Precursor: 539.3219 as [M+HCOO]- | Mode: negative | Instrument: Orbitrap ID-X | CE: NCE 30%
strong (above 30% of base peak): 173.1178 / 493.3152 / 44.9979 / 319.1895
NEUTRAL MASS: 494.3244
CANDIDATE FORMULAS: C19H43ClF4N8 (+0.3 ppm), C29H45ClF2N2 (-0.5 ppm), C28H46O7 (-1.3 ppm), C28H50Cl2F2 (-4.2 ppm); 41 CHNOPSFCl formulas within 5 ppm
FORMULA: C28H46O7
FRAGMENTS: 493.3152 C28H45O7-, 319.1895 C19H27O4-, 173.1178 C9H17O3-
CLASS: Steroids and steroid derivatives / Bile acids, alcohols and derivatives
NP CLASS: Terpenoids > Steroids
NAME: Makisteron-A
SMILES: CC(CC(O)C(C)(O)C1CCC2(O)C3=CC(=O)C4CC(O)C(O)CC4(C)C3CCC12C)C(C)(C)O
REPORTED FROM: Taxus cuspidata, Rhaponticum carthamoides, Tinospora hainanensis and 10 more
